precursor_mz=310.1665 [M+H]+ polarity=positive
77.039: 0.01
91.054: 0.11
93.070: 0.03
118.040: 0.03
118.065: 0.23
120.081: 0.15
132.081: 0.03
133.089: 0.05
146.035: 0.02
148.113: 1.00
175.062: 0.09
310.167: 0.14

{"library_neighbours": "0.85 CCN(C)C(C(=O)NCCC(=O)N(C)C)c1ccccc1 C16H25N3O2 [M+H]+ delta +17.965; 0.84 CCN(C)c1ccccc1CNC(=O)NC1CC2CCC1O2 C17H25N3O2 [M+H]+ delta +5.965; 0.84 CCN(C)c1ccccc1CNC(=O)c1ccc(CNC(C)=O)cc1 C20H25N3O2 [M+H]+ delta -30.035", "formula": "C17H19N5O", "groups": "amide; aniline nitrogen; benzene ring; imidazole", "smiles": "n1ccn2ccnc(C(=O)NCc3ccccc3N(C)CC)c12", "instrument": "Bruker timsTOF Pro 2", "collision_energy": "stepped 20/40/60 eV", "ccs": "172.7"}
